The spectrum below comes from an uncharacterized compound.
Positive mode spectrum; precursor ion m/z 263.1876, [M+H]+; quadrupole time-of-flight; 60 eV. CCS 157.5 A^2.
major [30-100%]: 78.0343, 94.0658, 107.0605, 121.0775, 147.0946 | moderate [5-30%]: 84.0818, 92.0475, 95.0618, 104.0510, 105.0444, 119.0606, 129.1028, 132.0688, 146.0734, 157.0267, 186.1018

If [M+H]+ is correct, the neutral compound is 263.1876 - 1.0073 = 262.1803 Da.
For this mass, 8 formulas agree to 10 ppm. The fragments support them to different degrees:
C11H23FN4O2 -0.7 ppm, 33%
C12H27N2O2P -2.6 ppm, 31%
C14H22N4O +3.7 ppm, 82%
The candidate C14H22N4O wins on explained fragment intensity; error +3.7 ppm, RDBE 6.
Explaining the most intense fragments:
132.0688 C8H8N2+, loss of C6H15N2O
121.0775 C7H9N2+, loss of C7H14N2O
119.0606 C7H7N2+, loss of C7H16N2O
107.0605 C6H7N2+, loss of C8H16N2O
104.0510 C7H6N+, loss of C7H17N3O
95.0618 C5H7N2+, loss of C9H16N2O
94.0658 C6H8N+, loss of C8H15N3O
84.0818 C5H10N+, loss of C9H13N3O
78.0343 C5H4N+, loss of C9H19N3O
Our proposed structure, CN(C)CC(=O)N1CCCN(c2ccccn2)CC1, matches the formula C14H22N4O.
